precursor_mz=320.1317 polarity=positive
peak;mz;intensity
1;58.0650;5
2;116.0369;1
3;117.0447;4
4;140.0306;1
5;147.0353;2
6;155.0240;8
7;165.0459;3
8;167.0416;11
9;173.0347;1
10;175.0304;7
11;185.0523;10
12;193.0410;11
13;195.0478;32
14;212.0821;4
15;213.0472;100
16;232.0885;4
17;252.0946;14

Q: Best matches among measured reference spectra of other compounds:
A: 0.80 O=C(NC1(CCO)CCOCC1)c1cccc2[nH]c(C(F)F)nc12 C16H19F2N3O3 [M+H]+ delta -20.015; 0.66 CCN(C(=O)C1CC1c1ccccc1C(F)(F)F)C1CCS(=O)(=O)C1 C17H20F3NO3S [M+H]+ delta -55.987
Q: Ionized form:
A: [M+H]+
Q: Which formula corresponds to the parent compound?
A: C15H15F2N5O
Q: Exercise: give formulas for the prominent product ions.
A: 252.0946 C12H12F2N3O+, 232.0885 C12H11FN3O+, 212.0821 C12H10N3O+, 175.0304 C9H4FN2O+, 167.0416 C8H5F2N2+, 155.0240 C9H3N2O+, 117.0447 C7H5N2+, 58.0650 C3H8N+
Q: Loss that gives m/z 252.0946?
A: C3H4N2
Q: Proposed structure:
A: CN(CCn1cccn1)C(=O)c1cccc2[nH]c(C(F)F)nc12
Q: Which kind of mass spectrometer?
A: Orbitrap ID-X
Q: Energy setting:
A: NCE 60%
